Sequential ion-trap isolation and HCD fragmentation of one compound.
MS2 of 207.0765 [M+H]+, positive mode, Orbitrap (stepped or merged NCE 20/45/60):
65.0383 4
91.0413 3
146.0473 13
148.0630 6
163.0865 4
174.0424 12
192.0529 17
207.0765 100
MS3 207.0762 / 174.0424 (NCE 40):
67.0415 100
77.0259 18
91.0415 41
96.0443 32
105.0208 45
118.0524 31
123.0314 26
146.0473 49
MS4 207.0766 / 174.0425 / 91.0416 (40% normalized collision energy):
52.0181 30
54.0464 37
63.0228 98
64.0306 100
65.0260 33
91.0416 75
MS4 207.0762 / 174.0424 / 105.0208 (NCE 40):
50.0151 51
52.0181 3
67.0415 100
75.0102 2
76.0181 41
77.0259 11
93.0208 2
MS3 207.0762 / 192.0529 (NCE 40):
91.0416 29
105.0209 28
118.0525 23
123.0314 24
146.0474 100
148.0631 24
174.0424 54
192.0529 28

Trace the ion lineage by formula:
C10H11N2O3+, minus CH5O gives C9H6N2O2+, minus C3HNO2 gives C6H5N+
C10H11N2O3+, minus CH3 gives C9H8N2O3+
Candidate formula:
C10H10N2O3
Give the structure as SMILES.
CN(C)c1nc2cccc(C(=O)O)c2o1
